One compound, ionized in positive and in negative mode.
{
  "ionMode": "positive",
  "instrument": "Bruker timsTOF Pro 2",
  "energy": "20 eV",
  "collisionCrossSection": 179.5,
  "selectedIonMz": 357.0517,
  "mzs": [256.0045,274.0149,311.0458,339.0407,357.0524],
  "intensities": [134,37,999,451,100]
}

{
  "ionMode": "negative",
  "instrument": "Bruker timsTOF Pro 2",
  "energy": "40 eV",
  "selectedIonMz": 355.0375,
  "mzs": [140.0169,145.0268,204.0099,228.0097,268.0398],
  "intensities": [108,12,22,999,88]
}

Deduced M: 356.0444 from 357.0517 as [M+H]+, 356.0448 from 355.0375 as [M-H]-.
Formula: C15H11F3N2O3S
Fragments: from the [M+H]+ precursor, 339.0407 C15H10F3N2O2S+; 311.0458 C14H10F3N2OS+; 256.0045 C11H5F3NOS+
Smiles: O=C(NC1(C(=O)O)CC1)c1csc(-c2cccc(C(F)(F)F)c2)n1
